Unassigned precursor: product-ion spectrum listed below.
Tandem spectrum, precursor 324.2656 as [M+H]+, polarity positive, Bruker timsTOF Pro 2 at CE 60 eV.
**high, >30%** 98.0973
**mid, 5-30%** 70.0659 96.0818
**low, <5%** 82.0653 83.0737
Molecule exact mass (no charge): 323.2573. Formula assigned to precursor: C18H34N3O2+. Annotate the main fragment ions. 98.0973 C6H12N+, 96.0818 C6H10N+, 70.0659 C4H8N+. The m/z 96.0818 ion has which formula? C6H10N+. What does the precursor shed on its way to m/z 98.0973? C12H22N2O2. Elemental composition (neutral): C18H33N3O2. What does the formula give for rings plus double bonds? 4. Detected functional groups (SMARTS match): amide; alcohol; tertiary amine; piperidine; piperazine. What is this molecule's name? 2-(1-hydroxycyclohexyl)-1-[4-(1-methylpiperidin-3-yl)piperazin-1-yl]ethan-1-one. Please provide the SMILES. CN1CCCC(N2CCN(C(=O)CC3(O)CCCCC3)CC2)C1.
